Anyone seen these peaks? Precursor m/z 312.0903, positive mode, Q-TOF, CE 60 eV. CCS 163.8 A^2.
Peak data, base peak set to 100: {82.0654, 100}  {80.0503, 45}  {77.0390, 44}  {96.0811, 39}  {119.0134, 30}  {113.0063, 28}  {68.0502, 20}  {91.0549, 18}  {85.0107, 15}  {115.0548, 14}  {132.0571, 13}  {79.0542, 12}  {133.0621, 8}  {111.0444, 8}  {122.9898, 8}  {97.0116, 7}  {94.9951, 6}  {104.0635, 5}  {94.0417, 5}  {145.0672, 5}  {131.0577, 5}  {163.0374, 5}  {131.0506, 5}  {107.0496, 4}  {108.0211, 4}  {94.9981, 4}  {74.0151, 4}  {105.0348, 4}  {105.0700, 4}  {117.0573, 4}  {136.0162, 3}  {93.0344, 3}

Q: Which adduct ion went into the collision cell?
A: [M+H]+
Q: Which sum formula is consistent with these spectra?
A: C14H17NO5S
Q: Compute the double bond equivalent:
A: 7
Q: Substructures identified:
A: carboxylic acid; methoxy; sulfonamide; benzene ring
Q: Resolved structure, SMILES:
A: C=CCN(C1CC1)S(=O)(=O)c1ccc(C(=O)O)cc1OC
Q: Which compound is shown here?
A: 4-[cyclopropyl(prop-2-en-1-yl)sulfamoyl]-3-methoxybenzoic acid
